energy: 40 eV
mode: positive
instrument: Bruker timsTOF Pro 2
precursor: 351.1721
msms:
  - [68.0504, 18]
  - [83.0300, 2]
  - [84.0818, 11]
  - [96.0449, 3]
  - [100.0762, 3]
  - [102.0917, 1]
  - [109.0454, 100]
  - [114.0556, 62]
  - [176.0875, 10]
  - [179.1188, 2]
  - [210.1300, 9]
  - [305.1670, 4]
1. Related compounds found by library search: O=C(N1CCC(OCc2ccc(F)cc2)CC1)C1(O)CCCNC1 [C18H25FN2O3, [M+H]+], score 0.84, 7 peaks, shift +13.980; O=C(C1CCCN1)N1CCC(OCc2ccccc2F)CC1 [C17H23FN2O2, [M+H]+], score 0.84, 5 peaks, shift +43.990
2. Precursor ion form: [M+H]+
3. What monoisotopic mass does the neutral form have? 350.1642
4. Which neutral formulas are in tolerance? C18H23FN2O4 (+1.8 ppm), C13H27ClN6OS (-2.1 ppm), C16H28F2N2S2 (-3.9 ppm); 55 CHNOPSFCl formulas within 10 ppm
5. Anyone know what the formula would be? C18H23FN2O4
6. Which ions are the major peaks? 305.1670 C17H22FN2O2+, 210.1300 C12H17FNO+, 176.0875 C11H11FN+, 114.0556 C5H8NO2+, 109.0454 C7H6F+, 96.0449 C5H6NO+, 84.0818 C5H10N+, 68.0504 C4H6N+
7. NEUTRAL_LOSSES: CH2O2 (formic acid (or H2O + CO)) to 305.1670
8. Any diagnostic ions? 109.0454 = fluorobenzyl; 84.0818 = tetrahydropyridinium (piperidine type)
9. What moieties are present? carboxylic acid, amide, secondary amine, benzene ring, piperidine, pyrrolidine, aryl fluoride
10. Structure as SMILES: c1cc(F)ccc1COC1CCN(C(=O)C2CCC(C(=O)O)N2)CC1
